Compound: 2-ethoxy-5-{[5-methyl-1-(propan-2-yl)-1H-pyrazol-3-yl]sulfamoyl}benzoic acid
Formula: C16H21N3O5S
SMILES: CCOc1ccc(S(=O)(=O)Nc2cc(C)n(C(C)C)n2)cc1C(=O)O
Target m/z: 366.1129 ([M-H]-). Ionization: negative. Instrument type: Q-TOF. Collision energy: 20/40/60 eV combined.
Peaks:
108.0215:17 139.9935:21 141.0014:100 185.0274:19 236.0497:24 278.0968:79 294.0916:67 322.1225:19
CCS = 178.5
